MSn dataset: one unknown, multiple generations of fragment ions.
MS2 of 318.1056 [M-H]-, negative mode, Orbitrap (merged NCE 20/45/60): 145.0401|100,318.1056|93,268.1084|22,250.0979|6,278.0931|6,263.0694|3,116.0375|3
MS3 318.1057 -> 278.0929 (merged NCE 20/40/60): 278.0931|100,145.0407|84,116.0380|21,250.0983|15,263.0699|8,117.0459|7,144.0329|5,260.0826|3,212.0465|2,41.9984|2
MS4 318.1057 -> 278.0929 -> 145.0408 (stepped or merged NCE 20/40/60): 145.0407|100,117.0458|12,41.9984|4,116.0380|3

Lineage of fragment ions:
C16H14F2N3O2- -(F2H2)-> C16H12N3O2- -(C8H7NO)-> C8H5N2O-
1. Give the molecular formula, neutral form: C16H15F2N3O2
2. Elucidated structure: c1c(C(=O)N2CCC3(CC2)CC3(F)F)[nH]c(=O)c2cnccc12
